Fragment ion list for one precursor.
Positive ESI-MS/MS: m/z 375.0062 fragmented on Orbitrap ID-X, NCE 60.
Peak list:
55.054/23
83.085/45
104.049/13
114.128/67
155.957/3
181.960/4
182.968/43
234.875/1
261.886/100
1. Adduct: [M+H]+
2. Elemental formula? C14H20Br2N2
3. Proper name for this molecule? bromhexine
4. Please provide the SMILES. CN(Cc1cc(Br)cc(Br)c1N)C1CCCCC1
